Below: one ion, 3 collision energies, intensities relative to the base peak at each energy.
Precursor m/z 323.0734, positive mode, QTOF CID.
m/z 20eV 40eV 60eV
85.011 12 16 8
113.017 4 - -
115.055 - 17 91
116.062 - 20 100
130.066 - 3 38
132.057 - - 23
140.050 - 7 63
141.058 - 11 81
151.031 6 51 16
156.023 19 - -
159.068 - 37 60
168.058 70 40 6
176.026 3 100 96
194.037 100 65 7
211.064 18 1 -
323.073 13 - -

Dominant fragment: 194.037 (C10H9ClNO+) at low energy, 116.062 (C9H8+) at high energy.
What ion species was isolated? [M+H]+. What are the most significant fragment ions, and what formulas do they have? 211.064 C10H12ClN2O+; 194.037 C10H9ClNO+; 176.026 C10H7ClN+; 168.058 C9H11ClN+; 156.023 C5H6N3OS+; 151.031 C9H8Cl+; 141.058 C10H7N+; 140.050 C10H6N+. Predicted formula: C14H15ClN4OS. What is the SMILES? CC(NC(=O)N1CCc2cc(Cl)ccc2C1)c1csnn1.
